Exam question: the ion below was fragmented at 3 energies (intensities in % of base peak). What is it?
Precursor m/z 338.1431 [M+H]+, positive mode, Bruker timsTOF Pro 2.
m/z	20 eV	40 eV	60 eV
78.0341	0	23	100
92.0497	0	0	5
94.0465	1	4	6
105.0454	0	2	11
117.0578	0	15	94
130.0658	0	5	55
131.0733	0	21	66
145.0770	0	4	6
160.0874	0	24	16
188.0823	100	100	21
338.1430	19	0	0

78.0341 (C5H4N+) becomes the base peak at high energy, while 188.0823 (C10H10N3O+) holds that role at low energy.
fragments	188.0823 C10H10N3O+, 160.0874 C9H10N3+, 130.0658 C6H9FNO+, 78.0341 C5H4N+
formula	C15H17F2N5O2
smiles	N(CC(F)F)C(=O)CN1CC(C)(c2nnc(-c3ccccn3)o2)C1
